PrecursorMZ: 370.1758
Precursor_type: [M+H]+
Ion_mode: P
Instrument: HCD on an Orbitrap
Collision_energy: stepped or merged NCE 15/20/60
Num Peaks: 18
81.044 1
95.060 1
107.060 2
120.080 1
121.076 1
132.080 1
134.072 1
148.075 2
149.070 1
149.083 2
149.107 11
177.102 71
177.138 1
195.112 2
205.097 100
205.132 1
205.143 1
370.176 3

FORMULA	C20H23N3O4
SMILES	O=C(Cn1nc2c(cc1=O)CCCCC2)NC(Cc1ccccc1)C(=O)O
